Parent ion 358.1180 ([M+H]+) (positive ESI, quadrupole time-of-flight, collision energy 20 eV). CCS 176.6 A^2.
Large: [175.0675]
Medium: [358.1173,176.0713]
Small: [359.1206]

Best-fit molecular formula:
C16H15F4N3O2
Contained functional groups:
carboxylic acid; tertiary amine; benzene ring; pyrrolidine; pyrazole; trifluoromethyl; aryl fluoride
Any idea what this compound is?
(3S,4S)-1-{[1-(4-fluorophenyl)-1H-pyrazol-3-yl]methyl}-4-(trifluoromethyl)pyrrolidine-3-carboxylic acid
Inferred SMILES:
O=C(O)C1CN(Cc2ccn(-c3ccc(F)cc3)n2)CC1C(F)(F)F
